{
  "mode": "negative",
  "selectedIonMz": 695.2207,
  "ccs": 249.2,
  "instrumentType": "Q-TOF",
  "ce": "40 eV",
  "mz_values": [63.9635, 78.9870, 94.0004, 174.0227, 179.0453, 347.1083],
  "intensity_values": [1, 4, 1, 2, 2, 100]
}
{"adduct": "[2M-H]-", "formula": "C17H20N2O4S", "fragments": "78.9870 CH3O2S-", "rdbe": "9", "smiles": "c1ccc2c(c1)CCCC2NC(=O)c1ccc(CNS(C)(=O)=O)o1", "name": "5-(methanesulfonamidomethyl)-N-(1,2,3,4-tetrahydronaphthalen-1-yl)furan-2-carboxamide"}
